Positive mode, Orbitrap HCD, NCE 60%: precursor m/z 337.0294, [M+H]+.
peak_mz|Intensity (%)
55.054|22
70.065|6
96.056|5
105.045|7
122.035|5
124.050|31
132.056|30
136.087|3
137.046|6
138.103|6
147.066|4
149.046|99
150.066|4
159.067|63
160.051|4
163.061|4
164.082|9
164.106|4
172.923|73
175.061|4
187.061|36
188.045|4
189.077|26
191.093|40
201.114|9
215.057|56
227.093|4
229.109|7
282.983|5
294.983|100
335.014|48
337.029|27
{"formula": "C13H13BrN4O2", "smiles": "O=C(Nc1cnc(N2CCCC2)nc1)c1ccc(Br)o1"}
